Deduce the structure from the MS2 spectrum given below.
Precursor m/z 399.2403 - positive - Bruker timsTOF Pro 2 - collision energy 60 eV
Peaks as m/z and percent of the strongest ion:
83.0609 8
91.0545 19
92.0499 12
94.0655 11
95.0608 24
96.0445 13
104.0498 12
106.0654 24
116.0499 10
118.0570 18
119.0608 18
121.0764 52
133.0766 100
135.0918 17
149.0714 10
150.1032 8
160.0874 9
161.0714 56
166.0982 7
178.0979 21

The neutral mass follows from [M+H]+ as 399.2403 - 1.0073 = 398.2330 Da.
10 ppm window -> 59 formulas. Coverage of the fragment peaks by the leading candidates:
C19H31FN4O4 +0.2 ppm, 96%
C15H30N10OS +1.4 ppm, 96%
C22H30N4O3 +3.1 ppm, 96%
C17H31ClN8O +5.2 ppm, 96%
C19H34N4O3S -5.4 ppm, 96%
Coverage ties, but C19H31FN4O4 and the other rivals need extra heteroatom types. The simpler C22H30N4O3 is right (+3.1 ppm; RDBE 10).
Formulas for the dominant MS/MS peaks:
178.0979 C9H12N3O+, loss of C13H19NO2
161.0714 C9H9N2O+, loss of C13H22N2O2
133.0766 C8H9N2+, loss of C14H22N2O3
121.0764 C7H9N2+, loss of C15H22N2O3
106.0654 C7H8N+, loss of C15H23N3O3
95.0608 C5H7N2+, loss of C17H24N2O3
91.0545 C7H7+, loss of C15H24N4O3
The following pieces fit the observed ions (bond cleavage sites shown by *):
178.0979 *CC1CC(=O)N(*)C1c1cnn(C)c1
95.0608 *C(*)c1cnn(C)c1
91.0545 *c1ccccc1C
Note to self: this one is Cc1ccccc1OCC(=O)NCC1CC(=O)N(C(C)(C)C)C1c1cnn(C)c1, C22H30N4O3.
